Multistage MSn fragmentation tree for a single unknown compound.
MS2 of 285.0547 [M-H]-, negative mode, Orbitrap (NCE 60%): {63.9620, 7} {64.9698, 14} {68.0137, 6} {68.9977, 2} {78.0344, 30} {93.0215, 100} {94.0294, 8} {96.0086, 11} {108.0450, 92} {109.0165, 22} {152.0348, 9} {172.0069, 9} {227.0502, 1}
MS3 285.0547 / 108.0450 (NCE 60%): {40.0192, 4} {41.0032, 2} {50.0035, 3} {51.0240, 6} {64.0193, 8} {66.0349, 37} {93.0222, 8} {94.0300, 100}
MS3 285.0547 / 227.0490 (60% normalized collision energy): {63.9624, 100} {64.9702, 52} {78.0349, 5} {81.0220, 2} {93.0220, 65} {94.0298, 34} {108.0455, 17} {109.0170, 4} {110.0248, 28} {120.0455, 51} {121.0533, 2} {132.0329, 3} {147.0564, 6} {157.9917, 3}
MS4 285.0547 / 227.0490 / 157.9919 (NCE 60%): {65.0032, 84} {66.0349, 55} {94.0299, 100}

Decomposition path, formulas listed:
C11H13N2O5S-, minus C5H7NO4S gives C6H6NO-
C11H13N2O5S-, minus C2H2O2 gives C9H11N2O3S-, minus C4H7N gives C5H4NO3S-
formula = C11H14N2O5S
smiles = C=CCN(CC(=O)O)S(=O)(=O)c1cncc(OC)c1
